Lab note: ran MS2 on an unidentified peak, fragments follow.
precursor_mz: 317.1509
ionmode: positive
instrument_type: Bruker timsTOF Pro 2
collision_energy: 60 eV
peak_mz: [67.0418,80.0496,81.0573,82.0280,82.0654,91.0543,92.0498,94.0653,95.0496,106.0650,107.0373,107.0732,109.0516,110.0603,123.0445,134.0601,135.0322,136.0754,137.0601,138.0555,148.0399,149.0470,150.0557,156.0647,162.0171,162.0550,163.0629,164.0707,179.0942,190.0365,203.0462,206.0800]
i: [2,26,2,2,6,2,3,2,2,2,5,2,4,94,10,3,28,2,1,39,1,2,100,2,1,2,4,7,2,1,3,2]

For [M+H]+ the neutral molecule weighs 317.1509 - 1.0073 = 316.1436.
Tolerance 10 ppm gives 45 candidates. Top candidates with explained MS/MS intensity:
C14H21FN2O5 +0.5 ppm, 98%
C10H20N8O2S +2.0 ppm, 99%
C17H20N2O4 +4.2 ppm, 100%
C12H21ClN6O2 +6.9 ppm, 99%
C11H21N6O3P +7.4 ppm, 99%
On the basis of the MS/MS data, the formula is C17H20N2O4 (+4.2 ppm; 9 rings and double bonds).
Can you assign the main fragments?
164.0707 C9H10NO2+, loss of C8H11NO2
150.0557 C8H8NO2+, loss of C9H13NO2
138.0555 C7H8NO2+, loss of C10H13NO2
135.0322 C7H5NO2+, loss of C10H16NO2
123.0445 C7H7O2+, loss of C10H14N2O2
110.0603 C6H8NO+, loss of C11H13NO3
80.0496 C5H6N+, loss of C12H15NO4
Bond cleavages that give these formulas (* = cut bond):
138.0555 *C(=O)c1coc(CCC)n1
123.0445 *Oc1ccc(OC)cc1*
110.0603 *c1coc(CCC)n1
Pretty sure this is 6-methoxy-2-methyl-4-(2-propyl-1,3-oxazole-4-carbonyl)-3,4-dihydro-2H-1,4-benzoxazine, C17H20N2O4, SMILES CCCc1nc(C(=O)N2CC(C)Oc3ccc(OC)cc32)co1.
